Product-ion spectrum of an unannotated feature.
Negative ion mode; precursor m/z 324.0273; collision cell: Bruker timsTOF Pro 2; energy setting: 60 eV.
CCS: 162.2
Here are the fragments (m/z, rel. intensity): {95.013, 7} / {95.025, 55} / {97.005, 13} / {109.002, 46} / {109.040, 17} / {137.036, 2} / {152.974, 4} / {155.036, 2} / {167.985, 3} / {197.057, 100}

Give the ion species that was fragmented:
[M-H]-
What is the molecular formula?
C10H10F3N3O4S
rdbe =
6
Annotated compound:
methyl (2R,5S)-5-{[5-(trifluoromethyl)-1,3,4-thiadiazol-2-yl]carbamoyl}oxolane-2-carboxylate
SMILES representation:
COC(=O)C1CCC(C(=O)Nc2nnc(C(F)(F)F)s2)O1
